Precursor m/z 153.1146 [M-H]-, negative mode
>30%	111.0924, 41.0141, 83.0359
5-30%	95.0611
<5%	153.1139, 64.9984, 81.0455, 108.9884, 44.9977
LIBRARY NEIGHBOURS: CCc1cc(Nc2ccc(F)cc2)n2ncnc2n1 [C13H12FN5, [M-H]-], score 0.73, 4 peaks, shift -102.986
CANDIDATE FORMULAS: C7H14N4 (+0.2 ppm)
FORMULA: C7H14N4
FRAGMENTS: 111.0924 C6H11N2-, 95.0611 C5H7N2-, 83.0359 C2H3N4-, 41.0141 CHN2-
SMILES: CCC(C)(C)N=C(N)NC#N
NAME: Guancydine
INSTRUMENT: Orbitrap ID-X
COLLISION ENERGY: NCE 30%
